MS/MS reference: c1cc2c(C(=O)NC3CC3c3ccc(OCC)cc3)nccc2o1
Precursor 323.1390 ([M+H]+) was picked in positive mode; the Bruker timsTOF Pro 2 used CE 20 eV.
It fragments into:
Mz <- c(107.050, 118.030, 121.066, 133.066, 135.082, 146.025, 149.097, 161.097, 175.051, 188.059, 282.113, 295.144, 305.129, 323.139)
I <- c(26, 18, 14, 27, 97, 20, 100, 57, 18, 6, 29, 2, 11, 45)
assignment <- c("C7H7O+", "C7H4NO+", "C8H9O+", "C9H9O+", "C9H11O+", "C8H4NO2+", "C10H13O+", "C11H13O+", "C9H7N2O2+", "C10H8N2O2+", NA, "C18H19N2O2+", "C19H17N2O2+", "C19H19N2O3+")
Collision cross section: 185.1
